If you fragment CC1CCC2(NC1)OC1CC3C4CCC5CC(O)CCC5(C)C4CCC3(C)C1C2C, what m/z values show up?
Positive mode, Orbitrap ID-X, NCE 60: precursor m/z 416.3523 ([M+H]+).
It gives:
dominant (30-100%) at m/z 161.1327 [C12H17+].
intermediate (5-30%) at m/z 70.0652 [C4H8N+] 105.0700 [C8H9+] 107.0856 [C8H11+] 119.0857 [C9H11+] 147.1170 [C11H15+] 159.1171 [C12H15+] 255.2110 [C19H27+].
